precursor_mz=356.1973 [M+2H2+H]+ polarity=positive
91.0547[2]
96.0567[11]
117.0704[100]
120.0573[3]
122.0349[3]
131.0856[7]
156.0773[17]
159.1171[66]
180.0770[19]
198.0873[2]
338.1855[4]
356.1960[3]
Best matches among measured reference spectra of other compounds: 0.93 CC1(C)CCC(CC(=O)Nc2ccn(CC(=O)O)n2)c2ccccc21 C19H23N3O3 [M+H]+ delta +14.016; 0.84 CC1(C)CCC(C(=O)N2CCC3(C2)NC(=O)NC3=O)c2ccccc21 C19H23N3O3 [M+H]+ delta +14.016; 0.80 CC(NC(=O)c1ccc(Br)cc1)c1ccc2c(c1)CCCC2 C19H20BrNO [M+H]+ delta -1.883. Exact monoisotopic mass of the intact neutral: 351.1583. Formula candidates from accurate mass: C20H21N3O3 (+1.2 ppm), C17H25ClF3NO (+3.0 ppm), C16H17N9O (+8.9 ppm); 52 CHNOPSFCl formulas within 10 ppm. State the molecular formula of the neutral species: C20H21N3O3. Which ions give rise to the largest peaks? 338.1855 C20H24N3O2+, 117.0704 C9H9+. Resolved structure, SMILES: c1(-c2ccc(CCC)cc2)cc(NC(=O)c2occ3c2CCOC3)[nH]n1. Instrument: Bruker timsTOF Pro 2. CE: 40 eV. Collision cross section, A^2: 184.3.
